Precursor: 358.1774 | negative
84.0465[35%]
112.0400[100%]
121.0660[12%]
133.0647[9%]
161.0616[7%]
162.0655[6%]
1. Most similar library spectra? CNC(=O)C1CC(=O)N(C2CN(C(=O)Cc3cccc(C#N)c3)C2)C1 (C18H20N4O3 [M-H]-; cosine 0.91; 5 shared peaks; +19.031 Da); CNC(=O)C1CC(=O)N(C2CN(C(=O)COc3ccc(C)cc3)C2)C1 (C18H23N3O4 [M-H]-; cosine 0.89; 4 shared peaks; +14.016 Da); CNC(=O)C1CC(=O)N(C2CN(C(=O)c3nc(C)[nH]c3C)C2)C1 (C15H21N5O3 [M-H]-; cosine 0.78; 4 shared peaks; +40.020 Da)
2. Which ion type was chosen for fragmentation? [M-H]-
3. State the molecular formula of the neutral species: C19H25N3O4
4. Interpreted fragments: 161.0616 C10H9O2-, 133.0647 C9H9O-, 121.0660 C8H9O-, 112.0400 C5H6NO2-, 84.0465 C4H6NO-
5. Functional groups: amide; lactam; benzene ring
6. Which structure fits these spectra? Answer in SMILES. CNC(=O)C1CC(=O)N(C2CN(C(=O)COc3cc(C)cc(C)c3)C2)C1
7. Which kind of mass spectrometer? Bruker timsTOF Pro 2
8. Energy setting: 40 eV
9. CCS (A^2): 185.8
